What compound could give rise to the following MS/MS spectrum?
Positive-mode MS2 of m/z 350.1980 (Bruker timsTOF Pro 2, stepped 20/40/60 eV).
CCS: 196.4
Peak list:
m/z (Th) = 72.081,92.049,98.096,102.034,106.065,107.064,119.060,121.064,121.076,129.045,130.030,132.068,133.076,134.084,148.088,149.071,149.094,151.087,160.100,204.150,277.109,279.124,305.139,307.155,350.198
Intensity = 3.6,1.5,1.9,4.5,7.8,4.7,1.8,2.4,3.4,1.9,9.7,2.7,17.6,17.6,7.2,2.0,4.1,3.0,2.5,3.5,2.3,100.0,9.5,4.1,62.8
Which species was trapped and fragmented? [M+H]+. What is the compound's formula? C20H23N5O. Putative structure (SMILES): CCN1CCN(c2ccc(CNC(=O)c3ccc(C#N)cc3)cn2)CC1. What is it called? 4-cyano-N-{[6-(4-ethylpiperazin-1-yl)pyridin-3-yl]methyl}benzamide.
